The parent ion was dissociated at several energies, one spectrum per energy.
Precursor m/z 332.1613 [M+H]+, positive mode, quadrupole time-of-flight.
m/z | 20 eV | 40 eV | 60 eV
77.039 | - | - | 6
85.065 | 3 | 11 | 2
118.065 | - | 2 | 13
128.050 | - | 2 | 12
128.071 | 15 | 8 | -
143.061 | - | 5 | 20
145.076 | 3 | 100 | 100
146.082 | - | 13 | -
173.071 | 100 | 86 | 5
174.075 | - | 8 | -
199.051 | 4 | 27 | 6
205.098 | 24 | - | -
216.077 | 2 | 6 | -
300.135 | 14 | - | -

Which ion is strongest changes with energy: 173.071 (C10H9N2O+) at the low end, 145.076 (C9H9N2+) at the high end.
Neutral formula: C17H21N3O4. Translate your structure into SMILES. COC(=O)c1c(NC(=O)N2CCCC2CO)c2ccccc2n1C.
